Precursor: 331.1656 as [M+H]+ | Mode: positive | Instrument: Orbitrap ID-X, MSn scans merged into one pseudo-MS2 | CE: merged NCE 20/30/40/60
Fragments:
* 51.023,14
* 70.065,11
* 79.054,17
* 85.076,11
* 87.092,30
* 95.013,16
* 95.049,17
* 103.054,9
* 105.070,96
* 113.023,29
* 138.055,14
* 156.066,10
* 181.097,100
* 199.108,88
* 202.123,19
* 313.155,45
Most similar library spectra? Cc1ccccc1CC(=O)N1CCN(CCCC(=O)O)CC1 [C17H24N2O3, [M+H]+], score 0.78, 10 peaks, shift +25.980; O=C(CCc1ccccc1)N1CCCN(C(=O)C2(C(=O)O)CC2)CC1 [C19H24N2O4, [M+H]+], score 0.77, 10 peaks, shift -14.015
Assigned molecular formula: C18H22N2O4
Precursor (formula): C18H23N2O4+
What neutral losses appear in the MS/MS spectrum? H2O (water) to 313.155
Proposed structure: Cc1ccc(CC(=O)N2CCN(C(=O)C3CC3C(=O)O)CC2)cc1
